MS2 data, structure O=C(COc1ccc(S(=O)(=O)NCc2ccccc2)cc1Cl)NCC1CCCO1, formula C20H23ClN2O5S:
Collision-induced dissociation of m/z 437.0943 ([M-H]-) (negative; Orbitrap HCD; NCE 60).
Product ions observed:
63.9618 7
64.9697 100
107.0497 3
125.9871 6
126.9949 45
141.9819 16
168.0116 5
189.9487 5
195.0679 2
230.0368 7
231.0448 3
296.0146 5
